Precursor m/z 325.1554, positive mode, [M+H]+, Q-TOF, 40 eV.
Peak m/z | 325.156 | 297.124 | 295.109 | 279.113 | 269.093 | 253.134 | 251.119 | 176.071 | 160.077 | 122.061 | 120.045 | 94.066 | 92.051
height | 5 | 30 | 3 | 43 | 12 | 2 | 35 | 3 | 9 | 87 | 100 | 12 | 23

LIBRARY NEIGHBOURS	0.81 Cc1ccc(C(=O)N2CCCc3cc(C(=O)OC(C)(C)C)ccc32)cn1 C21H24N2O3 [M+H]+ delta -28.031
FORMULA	C19H20N2O3
FRAGMENTS	279.113 C17H15N2O2+, 122.061 C7H8NO+, 120.045 C7H6NO+
NEUTRAL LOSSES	C2H6O (ethanol) to 279.113
RDBE	11
SMILES	CCOC(=O)c1ccc2c(c1)CCCN2C(=O)c1ccc(C)nc1
